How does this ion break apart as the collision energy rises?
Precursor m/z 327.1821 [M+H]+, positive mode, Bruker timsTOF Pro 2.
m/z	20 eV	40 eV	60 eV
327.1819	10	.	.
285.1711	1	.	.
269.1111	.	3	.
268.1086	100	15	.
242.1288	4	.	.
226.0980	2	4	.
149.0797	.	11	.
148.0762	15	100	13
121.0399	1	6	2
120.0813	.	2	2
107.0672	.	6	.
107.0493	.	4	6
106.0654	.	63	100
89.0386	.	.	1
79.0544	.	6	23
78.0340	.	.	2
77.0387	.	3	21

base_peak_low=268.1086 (C15H14N3O2+); base_peak_high=106.0654 (C7H8N+)
Assign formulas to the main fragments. 268.1086 C15H14N3O2+; 148.0762 C9H10NO+; 106.0654 C7H8N+; 79.0544 C6H7+; 77.0387 C6H5+. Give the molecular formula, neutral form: C18H22N4O2. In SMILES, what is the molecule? O=C(C)Nc1cccc(CNc2ccc(C(=O)NCCC)cn2)c1.
